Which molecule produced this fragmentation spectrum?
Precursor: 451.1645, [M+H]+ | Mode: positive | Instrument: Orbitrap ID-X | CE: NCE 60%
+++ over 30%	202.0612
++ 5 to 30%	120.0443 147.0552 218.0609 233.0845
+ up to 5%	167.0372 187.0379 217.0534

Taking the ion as [M+H]+, the neutral mass is 451.1645 - 1.0073 = 450.1572 Da.
Taking C23H23ClN6O2 from the 125 candidates at 5 ppm (+0.3 ppm error, RDBE 15).
Here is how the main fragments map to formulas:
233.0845 C13H14ClN2+, loss of C10H10N4O2
202.0612 C10H8N3O2+, loss of C13H16ClN3
120.0443 C7H6NO+, loss of C16H18ClN5O
Verdict: Nemorexant, formula C23H23ClN6O2, SMILES COc1ccc(-n2nccn2)c(C(=O)N2CCCC2(C)c2nc3c(C)c(Cl)ccc3[nH]2)c1.
